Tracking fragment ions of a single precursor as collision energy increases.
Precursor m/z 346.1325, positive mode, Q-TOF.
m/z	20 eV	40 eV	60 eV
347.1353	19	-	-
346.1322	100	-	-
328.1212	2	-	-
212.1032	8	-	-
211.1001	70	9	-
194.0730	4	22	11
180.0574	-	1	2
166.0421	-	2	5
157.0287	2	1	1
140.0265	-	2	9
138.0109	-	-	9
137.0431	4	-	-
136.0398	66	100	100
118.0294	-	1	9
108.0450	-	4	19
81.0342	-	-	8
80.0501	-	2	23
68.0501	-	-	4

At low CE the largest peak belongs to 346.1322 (C18H21ClN3O2+); by high CE, 136.0398 (C7H6NO2+) is largest.
{"adduct": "[M+H]+", "fragments": "211.1001 C11H16ClN2+; 194.0730 C11H13ClN+; 136.0398 C7H6NO2+; 108.0450 C6H6NO+; 80.0501 C5H6N+", "formula": "C18H20ClN3O2", "smiles": "Cc1cc(=O)[nH]cc1C(=O)NCC1CCN(c2ccc(Cl)cc2)C1"}
